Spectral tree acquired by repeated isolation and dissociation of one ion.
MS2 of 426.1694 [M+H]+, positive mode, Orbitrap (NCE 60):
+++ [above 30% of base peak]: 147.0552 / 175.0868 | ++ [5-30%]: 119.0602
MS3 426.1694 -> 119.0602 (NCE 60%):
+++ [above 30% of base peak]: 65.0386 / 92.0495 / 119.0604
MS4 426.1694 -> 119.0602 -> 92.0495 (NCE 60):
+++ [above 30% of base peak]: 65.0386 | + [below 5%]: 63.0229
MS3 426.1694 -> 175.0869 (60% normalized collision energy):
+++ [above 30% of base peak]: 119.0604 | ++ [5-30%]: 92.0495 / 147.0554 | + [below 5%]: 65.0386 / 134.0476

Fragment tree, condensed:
C22H25ClN5O2+ -(C15H18ClN3O2)-> C7H7N2+ -(CHN)-> C6H6N+
C22H25ClN5O2+ -(C12H14ClN3O)-> C10H11N2O+
So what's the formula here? C22H24ClN5O2. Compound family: Organoheterocyclic compounds > Benzimidazoles. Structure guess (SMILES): O=c1[nH]c2ccccc2n1CCCN1CCC(n2c(=O)[nH]c3cc(Cl)ccc32)CC1. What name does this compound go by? domperidone.
